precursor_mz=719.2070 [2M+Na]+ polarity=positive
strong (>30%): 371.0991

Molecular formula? C15H16F4N2O3. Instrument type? Bruker timsTOF Pro 2. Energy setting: 20/40/60 eV combined. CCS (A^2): 253.2.
